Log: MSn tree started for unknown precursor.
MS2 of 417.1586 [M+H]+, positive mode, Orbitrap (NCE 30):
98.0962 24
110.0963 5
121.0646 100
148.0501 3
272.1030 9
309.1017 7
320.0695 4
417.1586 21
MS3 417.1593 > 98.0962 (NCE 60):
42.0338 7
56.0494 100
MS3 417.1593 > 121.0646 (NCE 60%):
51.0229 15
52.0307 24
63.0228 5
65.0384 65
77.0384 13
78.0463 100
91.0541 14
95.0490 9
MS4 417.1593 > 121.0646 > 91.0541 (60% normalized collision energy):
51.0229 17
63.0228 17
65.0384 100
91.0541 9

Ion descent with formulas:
C20H25N4O4S+ -(C14H13N3O4S)-> C6H12N+
C20H25N4O4S+ -(C12H16N4O3S)-> C8H9O+ -(CH2O)-> C7H7+
Empirical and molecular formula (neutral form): C20H24N4O4S. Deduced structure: COc1cccc(Cn2nc3ccc(S(=O)(=O)N4CCC(C)CC4)cn3c2=O)c1.
